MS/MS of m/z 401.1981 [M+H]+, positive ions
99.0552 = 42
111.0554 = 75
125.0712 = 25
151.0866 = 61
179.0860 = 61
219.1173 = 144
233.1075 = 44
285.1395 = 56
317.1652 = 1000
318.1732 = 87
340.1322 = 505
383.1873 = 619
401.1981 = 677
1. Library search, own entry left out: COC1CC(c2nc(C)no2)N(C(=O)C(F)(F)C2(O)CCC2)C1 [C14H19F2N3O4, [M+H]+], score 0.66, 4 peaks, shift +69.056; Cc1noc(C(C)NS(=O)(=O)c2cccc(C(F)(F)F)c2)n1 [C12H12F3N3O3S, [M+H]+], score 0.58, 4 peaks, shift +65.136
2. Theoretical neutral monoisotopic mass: 400.1899
3. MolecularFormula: C24H24N4O2
4. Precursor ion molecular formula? C24H25N4O2+
5. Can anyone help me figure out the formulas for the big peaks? 383.1873 C24H23N4O+, 340.1322 C23H18NO2+, 317.1652 C21H21N2O+
6. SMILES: c1(C)[nH]nc2c1C(c1cc(CO)cc(-c3ccccc3)c1)(C(C)C)C(C#N)=C(N)O2
7. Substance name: SHIN1
8. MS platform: Orbitrap ID-X
9. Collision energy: NCE 20%
